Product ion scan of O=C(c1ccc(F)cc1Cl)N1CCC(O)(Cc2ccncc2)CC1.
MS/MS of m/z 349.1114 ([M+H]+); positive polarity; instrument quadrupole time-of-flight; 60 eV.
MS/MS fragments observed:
m/z rel_int label
77.0393 0.03
78.0346 0.07
79.0420 0.04 C5H5N+
92.0501 0.03
93.0577 0.18 C6H7N+
94.0656 1.00 C6H8N+
108.9843 0.03 C6H2Cl+
128.9907 0.24 C6H3ClF+
156.9861 0.73 C7H3ClFO+
